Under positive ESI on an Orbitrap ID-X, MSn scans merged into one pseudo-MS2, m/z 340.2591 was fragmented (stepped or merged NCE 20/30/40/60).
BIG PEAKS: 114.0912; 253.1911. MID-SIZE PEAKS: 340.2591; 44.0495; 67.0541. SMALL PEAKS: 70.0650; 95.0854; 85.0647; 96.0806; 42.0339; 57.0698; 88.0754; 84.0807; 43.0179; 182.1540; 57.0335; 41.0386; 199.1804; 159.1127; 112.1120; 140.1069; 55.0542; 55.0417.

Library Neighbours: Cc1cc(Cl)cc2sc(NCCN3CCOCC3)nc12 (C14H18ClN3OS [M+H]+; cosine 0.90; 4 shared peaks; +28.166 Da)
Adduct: [M+H]+
Neutral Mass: 339.2522
Formula: C18H33N3O3
Fragments: 253.1911 C14H25N2O2+; 114.0912 C6H12NO+; 70.0650 C4H8N+; 67.0541 C5H7+; 44.0495 C2H6N+
Neutral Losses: C4H9NO (morpholine) to 253.1911
Diagnostic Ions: 70.0650 = pyrrolinium (proline/pyrrolidine immonium)
Smiles: O=C(CN1CCCC1CO)NCC1(N2CCOCC2)CCCCC1
